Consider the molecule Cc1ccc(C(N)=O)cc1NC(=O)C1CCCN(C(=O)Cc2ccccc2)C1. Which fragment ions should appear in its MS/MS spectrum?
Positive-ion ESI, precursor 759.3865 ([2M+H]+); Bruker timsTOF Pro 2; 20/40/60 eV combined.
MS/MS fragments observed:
Dominant (over 30%): [363.1710 [C22H23N2O3+]; 380.1966 [C22H26N3O3+]]
Intermediate (5 to 30%): [112.0766 [C6H10NO+]; 230.1180 [C14H16NO2+]; 252.1013; 262.1557 [C14H20N3O2+]]
Minor (up to 5%): [84.0808 [C5H10N+]]
Collision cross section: 267.5
